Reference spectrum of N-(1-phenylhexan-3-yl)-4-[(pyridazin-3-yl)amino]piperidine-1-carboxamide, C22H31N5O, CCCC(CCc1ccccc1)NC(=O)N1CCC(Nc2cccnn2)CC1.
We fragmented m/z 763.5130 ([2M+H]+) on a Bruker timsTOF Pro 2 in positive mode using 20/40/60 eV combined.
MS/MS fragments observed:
(96.055 2)
(179.130 19)
(205.109 12)
(382.261 100)
CCS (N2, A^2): 275.8
